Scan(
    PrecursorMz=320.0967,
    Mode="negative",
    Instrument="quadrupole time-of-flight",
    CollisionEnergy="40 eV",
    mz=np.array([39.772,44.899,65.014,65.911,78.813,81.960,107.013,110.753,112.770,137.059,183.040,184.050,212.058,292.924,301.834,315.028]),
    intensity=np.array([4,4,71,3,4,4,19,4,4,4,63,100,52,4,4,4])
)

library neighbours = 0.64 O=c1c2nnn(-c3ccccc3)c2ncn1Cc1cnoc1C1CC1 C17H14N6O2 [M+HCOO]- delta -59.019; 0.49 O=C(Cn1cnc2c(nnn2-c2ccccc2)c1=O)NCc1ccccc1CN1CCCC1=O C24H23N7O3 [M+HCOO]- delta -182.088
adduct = [M-H]-
neutral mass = 321.1037
formula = C14H13F2N5O2
precursor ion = C14H12F2N5O2-
fragments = 212.058 C10H6N5O-
rdbe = 10
name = 6-(3,3-difluoro-2-hydroxy-2-methylpropyl)-3-phenyl-3H,6H,7H-[1,2,3]triazolo[4,5-d]pyrimidin-7-one
smiles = CC(O)(Cn1cnc2c(nnn2-c2ccccc2)c1=O)C(F)F
